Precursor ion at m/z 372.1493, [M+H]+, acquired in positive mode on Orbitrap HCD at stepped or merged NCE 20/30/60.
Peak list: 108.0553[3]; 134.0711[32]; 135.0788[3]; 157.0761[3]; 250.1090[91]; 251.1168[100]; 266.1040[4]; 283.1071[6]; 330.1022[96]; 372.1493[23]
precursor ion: C18H22N5O2S+
neutral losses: C3H6 (propene) to 330.1022
formula: C18H21N5O2S
rdbe: 11
smiles: Cc1ncc(-c2ccnc(Nc3ccc(S(C)(=O)=O)cc3)n2)n1C(C)C
